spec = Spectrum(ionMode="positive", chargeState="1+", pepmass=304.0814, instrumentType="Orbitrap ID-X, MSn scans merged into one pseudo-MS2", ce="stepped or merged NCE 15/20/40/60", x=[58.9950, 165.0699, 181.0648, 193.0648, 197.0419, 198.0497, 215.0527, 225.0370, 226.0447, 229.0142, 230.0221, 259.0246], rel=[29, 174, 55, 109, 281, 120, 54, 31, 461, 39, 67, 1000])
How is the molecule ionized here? [M+H]+. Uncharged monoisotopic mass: 303.0752. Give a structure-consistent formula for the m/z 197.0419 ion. C13H9S+. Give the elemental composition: C16H17NOS2. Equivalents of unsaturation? 9. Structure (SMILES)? c1(CN(C)C)sc(C)c2c1SCc1ccccc1C2=O.
